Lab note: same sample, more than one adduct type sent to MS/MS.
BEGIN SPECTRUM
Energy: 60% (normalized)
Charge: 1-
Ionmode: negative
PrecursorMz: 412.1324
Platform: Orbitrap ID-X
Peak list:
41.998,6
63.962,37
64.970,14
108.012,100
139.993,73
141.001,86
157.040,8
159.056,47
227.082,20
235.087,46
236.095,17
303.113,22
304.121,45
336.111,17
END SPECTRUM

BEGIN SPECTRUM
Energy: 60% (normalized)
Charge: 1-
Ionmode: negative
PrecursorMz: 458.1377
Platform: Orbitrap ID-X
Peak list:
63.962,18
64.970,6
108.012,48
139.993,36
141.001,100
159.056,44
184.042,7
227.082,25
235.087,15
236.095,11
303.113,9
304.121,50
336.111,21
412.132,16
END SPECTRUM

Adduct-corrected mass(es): 413.1397 from 412.1324 as [M-H]-; 413.1395 from 458.1377 as [M+HCOO]-.
Neutral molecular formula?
C21H23N3O4S
Can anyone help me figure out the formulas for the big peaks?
from the [M+HCOO]- precursor, 227.082 C13H11N2O2-; 159.056 C9H7N2O-; 141.001 C6H5O2S-; 108.012 C2H6NO2S-; 63.962 O2S-
Please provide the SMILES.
N(C(=O)c1ccc(S(=O)(=O)N(C)C)cc1)c1ccc2c(c1)N(C(=O)C1CC1)CC2
